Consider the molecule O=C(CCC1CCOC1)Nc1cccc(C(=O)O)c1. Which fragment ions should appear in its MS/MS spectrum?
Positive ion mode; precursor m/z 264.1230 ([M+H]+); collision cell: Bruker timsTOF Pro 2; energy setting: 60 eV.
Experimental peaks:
above 30% of base peak: m/z 77.038 / 90.034 / 65.039 / 121.029 / 83.048 / 81.070 / 75.022 / 80.049 / 92.050 / 120.043 / 79.055
5-30%: m/z 130.065 / 118.029 / 127.053
